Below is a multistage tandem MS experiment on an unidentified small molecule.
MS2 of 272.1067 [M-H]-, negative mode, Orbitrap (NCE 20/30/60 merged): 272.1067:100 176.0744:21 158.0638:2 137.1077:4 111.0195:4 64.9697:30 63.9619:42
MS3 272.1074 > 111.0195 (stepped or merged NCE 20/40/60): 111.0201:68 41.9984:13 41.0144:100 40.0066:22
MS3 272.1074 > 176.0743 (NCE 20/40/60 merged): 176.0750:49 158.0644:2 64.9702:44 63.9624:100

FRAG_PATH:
C11H18N3O3S- -(C4H4N2O)-> C7H14NO2S-
Formula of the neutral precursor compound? C11H19N3O3S. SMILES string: Cc1onc(N)c1S(=O)(=O)NC1CCCC1(C)C.
